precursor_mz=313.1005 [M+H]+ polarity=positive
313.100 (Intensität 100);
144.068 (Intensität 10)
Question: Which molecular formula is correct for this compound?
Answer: C17H16N2O2S
Question: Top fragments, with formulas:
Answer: 144.068 C9H8N2+
Question: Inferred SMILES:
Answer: Cc1ccc(S(=O)(=O)Nc2cnc3ccccc3c2)cc1C
Question: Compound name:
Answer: 3,4-dimethyl-N-(3-quinolinyl)benzenesulfonamide
Question: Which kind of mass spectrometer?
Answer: Orbitrap ID-X
Question: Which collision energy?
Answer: NCE 20
